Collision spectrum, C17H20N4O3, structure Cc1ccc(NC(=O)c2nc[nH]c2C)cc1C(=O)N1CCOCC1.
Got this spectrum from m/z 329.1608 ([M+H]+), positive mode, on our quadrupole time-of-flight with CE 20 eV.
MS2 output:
strong (>30%): 242.093 221.129 109.040
medium (5-30%): 329.162
weak (<5%): 173.072
